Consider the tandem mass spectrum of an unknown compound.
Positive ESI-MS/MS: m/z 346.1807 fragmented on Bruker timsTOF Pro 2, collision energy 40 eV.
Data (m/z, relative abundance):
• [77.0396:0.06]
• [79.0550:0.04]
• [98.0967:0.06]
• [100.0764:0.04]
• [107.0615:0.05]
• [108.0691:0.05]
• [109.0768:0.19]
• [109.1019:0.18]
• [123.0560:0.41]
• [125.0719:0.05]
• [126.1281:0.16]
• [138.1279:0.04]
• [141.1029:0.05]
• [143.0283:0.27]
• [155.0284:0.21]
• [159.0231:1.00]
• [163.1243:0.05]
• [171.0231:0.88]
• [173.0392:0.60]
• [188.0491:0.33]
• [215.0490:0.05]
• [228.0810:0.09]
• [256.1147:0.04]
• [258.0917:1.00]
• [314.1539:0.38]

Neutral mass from [M+H]+: 346.1807 - 1.0073 = 345.1734 Da.
Entry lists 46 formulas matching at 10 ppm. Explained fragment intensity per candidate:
C23H23NO2 +1.6 ppm, 79%
C13H21F2N7O2 +2.7 ppm, 80%
C15H27N3O4S +3.5 ppm, 100%
C13H29FNO6P +5.1 ppm, 83%
C12H25F2N3O6 +6.6 ppm, 81%
Anyone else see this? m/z 141.1029 fits C7H13N2O+ from C15H27N3O4S but nothing from C13H29FNO6P.
The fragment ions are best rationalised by C15H27N3O4S (delta +3.5 ppm, RDBE 4).
Proposed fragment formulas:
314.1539 C14H24N3O3S+, loss of methanol (CH4O)
258.0917 C10H16N3O3S+, loss of C5H12O
188.0491 C6H10N3O2S+, loss of C9H18O2
155.0284 C6H7N2OS+, loss of C9H21NO3
143.0283 C5H7N2OS+, loss of C10H21NO3
123.0560 C6H7N2O+, loss of C9H21NO3S
109.0768 C6H9N2+, loss of C9H19NO4S
So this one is 1-(methoxymethyl)-3,5-dimethyl-N-(2,2,5,5-tetramethyloxolan-3-yl)-1H-pyrazole-4-sulfonamide, C15H27N3O4S, with SMILES COCn1nc(C)c(S(=O)(=O)NC2CC(C)(C)OC2(C)C)c1C.
